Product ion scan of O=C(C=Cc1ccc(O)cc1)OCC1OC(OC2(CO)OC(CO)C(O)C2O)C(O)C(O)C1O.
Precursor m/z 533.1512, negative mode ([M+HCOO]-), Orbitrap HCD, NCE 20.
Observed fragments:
big peaks: m/z 487.143
mid-size peaks: m/z 145.029, 163.039, 307.080, 325.091
small peaks: m/z 265.070
